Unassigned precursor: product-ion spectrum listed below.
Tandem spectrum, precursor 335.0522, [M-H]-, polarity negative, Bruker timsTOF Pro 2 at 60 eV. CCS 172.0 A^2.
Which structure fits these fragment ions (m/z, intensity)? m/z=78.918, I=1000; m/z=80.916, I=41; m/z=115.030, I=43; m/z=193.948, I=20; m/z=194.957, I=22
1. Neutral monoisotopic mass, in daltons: 336.0586
2. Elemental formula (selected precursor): C14H16BrN4O-
3. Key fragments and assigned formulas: 115.030 C7H3N2-; 78.918 Br-
4. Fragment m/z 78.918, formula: Br-
5. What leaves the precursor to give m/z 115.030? C7H13BrN2O
6. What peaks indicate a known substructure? 78.918 = bromide
7. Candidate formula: C14H17BrN4O
8. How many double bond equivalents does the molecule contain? 8
9. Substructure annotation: amide; primary amine; benzene ring; piperidine; imidazole; aryl bromide
10. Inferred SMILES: NCC1CCCCN1C(=O)c1cc(Br)cc2[nH]cnc12
